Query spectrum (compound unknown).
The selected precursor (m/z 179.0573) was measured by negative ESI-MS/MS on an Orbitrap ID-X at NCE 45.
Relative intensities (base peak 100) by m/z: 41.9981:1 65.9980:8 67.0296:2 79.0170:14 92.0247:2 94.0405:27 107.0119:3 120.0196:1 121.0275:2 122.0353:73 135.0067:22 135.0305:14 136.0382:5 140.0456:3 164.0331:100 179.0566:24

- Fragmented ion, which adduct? [M-H]-
- Determine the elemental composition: C7H8N4O2
- Biosynthetic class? Alkaloids / Pseudoalkaloids
- Name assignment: theophylline
- Identify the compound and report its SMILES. Cn1c(=O)c2[nH]cnc2n(C)c1=O
